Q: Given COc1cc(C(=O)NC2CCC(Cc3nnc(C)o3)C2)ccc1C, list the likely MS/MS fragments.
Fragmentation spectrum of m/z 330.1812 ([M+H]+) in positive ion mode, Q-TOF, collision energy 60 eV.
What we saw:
Peak m/z	77.0394	91.0550	93.0704	105.0340	106.0416	121.0659	149.0615
Abundance	20	100	4	8	16	32	26
ann	C6H5+	C7H7+	C7H9+	C7H5O+	-	C8H9O+	C9H9O2+
